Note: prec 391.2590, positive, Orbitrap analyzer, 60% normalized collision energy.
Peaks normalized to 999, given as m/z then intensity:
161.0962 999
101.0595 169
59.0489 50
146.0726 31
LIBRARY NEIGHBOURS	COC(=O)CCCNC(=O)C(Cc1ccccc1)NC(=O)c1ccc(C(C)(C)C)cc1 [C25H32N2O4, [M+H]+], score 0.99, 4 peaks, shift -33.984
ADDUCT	[M+H]+
NEUTRAL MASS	390.2519
FORMULA	C22H34N2O4
SMILES	COC(=O)CCCNC(=O)C(CC(C)C)NC(=O)c1ccc(C(C)(C)C)cc1
